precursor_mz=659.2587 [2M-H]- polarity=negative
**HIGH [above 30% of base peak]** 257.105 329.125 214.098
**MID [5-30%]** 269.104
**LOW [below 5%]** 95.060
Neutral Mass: 330.1328
Formula: C16H18N4O4
Fragments: 329.125 C16H17N4O4-, 269.104 C14H13N4O2-, 257.105 C13H13N4O2-, 214.098 C12H12N3O-
Groups: carboxylic acid; amide; benzene ring; pyrazole
Smiles: Cc1nn(C)cc1C(=O)Nc1ccc(C(=O)NCCC(=O)O)cc1
Instrument: Bruker timsTOF Pro 2
Collision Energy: 60 eV
Ccs: 249.5
